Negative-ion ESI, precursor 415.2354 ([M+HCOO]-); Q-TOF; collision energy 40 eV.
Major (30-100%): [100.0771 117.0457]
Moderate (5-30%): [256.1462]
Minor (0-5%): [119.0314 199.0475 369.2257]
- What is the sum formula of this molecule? C21H30N4O2
- Rings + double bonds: 9
- What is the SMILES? CC(C)CC(=O)NCCC(=O)N1CCCC(Cn2cnc3ccccc32)C1
